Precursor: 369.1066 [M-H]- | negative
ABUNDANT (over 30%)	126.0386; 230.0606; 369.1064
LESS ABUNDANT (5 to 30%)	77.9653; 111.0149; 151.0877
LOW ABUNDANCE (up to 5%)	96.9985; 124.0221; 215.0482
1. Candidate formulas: C15H22N4O3S2 (+1.5 ppm), C17H20ClF5O (+4.3 ppm), C20H16F6 (-4.7 ppm); 124 CHNOPSFCl formulas within 10 ppm
2. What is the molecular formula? C15H22N4O3S2
3. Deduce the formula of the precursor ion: C15H21N4O3S2-
4. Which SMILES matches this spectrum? Cc1csc(C(C)CNS(=O)(=O)c2cnn(C3CCOCC3)c2)n1
5. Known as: N-[2-(4-methyl-1,3-thiazol-2-yl)propyl]-1-(oxan-4-yl)-1H-pyrazole-4-sulfonamide
6. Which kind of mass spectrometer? Bruker timsTOF Pro 2
7. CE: stepped 20/40/60 eV
8. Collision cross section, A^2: 192.9
